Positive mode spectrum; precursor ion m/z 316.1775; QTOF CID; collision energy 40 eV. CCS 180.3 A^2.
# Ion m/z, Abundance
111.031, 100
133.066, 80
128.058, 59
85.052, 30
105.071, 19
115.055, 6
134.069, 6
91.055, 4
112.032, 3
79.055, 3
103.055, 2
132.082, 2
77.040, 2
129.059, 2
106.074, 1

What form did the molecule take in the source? [M+H]+
Mass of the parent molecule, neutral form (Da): 315.1695
Precursor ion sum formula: C16H22N5O2+
Q: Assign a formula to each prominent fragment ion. 133.066 C9H9O+; 128.058 C3H6N5O+; 115.055 C9H7+; 111.031 C3H3N4O+; 105.071 C8H9+; 91.055 C7H7+; 85.052 C2H5N4+
State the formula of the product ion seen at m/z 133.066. C9H9O+
Neutral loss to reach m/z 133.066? C7H13N5O
Any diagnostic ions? 91.055 = benzyl/tropylium
Deduce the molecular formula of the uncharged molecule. C16H21N5O2
rdbe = 9
Can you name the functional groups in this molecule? alcohol; urea; benzene ring
What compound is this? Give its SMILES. CC(C)(C)n1cnc(NC(=O)NC2c3ccccc3CC2O)n1
